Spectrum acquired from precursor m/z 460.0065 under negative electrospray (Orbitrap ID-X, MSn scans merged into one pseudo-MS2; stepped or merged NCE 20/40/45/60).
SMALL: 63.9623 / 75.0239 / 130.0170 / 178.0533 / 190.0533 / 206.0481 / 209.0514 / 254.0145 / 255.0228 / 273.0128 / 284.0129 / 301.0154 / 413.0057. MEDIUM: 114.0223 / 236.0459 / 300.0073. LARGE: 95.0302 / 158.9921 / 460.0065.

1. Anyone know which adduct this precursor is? [M-H]-
2. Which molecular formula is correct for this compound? C19H12FN3O6S2
3. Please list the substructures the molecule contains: sulfone; nitrile; nitro; benzene ring; aryl fluoride
4. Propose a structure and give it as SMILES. N#CC(=Cc1cccn1S(=O)(=O)c1cccc([N+](=O)[O-])c1)S(=O)(=O)c1ccc(F)cc1
5. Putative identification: AMZ30
